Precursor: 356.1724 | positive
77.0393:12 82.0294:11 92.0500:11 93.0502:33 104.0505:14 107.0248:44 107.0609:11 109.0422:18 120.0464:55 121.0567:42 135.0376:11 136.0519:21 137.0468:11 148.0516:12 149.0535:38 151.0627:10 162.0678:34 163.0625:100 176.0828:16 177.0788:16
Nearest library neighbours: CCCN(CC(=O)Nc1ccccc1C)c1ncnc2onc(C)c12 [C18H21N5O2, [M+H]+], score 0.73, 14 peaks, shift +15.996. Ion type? [M+H]+. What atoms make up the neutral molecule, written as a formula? C18H21N5O3. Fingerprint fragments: 77.0393 = phenyl. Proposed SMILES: C(C(=O)Nc1ccccc1OC)N(CCC)c1ncnc2onc(C)c12. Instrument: Bruker timsTOF Pro 2. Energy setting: 60 eV. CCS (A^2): 189.3.
